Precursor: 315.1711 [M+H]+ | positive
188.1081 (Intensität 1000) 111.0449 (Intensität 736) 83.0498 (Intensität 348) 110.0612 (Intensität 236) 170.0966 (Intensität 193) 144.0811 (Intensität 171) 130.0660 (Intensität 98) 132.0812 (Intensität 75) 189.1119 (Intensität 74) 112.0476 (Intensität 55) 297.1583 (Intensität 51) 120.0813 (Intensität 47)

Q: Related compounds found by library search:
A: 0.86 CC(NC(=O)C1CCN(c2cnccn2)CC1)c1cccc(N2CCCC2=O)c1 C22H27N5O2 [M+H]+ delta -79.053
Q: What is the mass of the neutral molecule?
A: 314.1630
Q: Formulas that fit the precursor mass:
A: C13H25F3N2OS (-0.5 ppm), C9H24FN6O3P (+2.1 ppm), C18H22N2O3 (+2.5 ppm), C14H26F3O2P (+5.0 ppm); 35 CHNOPSFCl formulas within 10 ppm
Q: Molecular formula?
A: C18H22N2O3
Q: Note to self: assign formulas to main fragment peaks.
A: 188.1081 C12H14NO+, 170.0966 C12H12N+, 111.0449 C6H7O2+, 110.0612 C6H8NO+, 83.0498 C5H7O+
Q: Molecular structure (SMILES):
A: CC(NCc1ccc(CO)o1)c1cccc(N2CCCC2=O)c1
Q: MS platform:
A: Bruker timsTOF Pro 2
Q: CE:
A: stepped 20/40/60 eV
Q: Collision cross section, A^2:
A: 245.8
